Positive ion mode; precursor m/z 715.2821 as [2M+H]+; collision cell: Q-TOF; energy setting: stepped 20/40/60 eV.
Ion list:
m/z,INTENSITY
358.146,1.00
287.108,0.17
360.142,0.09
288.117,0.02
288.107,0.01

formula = C16H19N7OS
fragments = 358.146 C16H20N7OS+; 287.108 C13H15N6S+
groups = urea, piperazine, thiophene
smiles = N1(C(=O)NCC)CCN(c2ccc3nnc(-c4ccsc4)n3n2)CC1
